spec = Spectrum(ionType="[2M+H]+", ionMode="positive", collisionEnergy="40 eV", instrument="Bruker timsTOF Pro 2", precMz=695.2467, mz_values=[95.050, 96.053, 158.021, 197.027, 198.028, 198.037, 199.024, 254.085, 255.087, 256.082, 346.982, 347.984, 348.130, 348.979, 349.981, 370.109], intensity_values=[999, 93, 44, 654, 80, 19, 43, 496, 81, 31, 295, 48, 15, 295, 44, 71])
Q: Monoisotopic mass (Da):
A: 347.1191
Q: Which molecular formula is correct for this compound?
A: C18H21NO4S
Q: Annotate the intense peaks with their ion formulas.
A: 254.085 C12H16NO3S+, 197.027 C9H9O3S+, 95.050 C6H7O+
Q: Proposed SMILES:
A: Cc1ccc(S(C)(=O)=O)cc1C(=O)N(C1CC1)C(C)c1ccco1
